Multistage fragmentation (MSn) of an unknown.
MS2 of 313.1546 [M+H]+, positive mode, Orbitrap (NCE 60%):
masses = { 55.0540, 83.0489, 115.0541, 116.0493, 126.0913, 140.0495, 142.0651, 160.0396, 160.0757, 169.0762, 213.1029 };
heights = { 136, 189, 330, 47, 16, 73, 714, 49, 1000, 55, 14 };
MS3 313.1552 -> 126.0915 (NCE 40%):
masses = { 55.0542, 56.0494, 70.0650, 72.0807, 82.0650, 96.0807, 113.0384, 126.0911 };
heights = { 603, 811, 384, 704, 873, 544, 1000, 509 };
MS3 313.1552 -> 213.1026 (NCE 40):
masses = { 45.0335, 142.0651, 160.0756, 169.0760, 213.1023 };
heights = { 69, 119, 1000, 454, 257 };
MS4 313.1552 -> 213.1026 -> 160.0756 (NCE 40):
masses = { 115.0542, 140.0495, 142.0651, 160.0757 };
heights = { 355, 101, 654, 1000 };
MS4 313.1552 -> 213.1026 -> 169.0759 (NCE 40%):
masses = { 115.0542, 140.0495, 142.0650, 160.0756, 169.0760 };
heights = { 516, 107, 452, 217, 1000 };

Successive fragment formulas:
C18H21N2O3+ -(C11H9NO2)-> C7H12NO+
C18H21N2O3+ -(C5H8O2)-> C13H13N2O+ -(C3H3N)-> C10H10NO+
C18H21N2O3+ -(C5H8O2)-> C13H13N2O+ -(C2H4O)-> C11H9N2+
- Molecular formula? C18H20N2O3
- Assigned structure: c12ccccc1nc(C(=O)N1CCOCC13CCOC3)cc2C
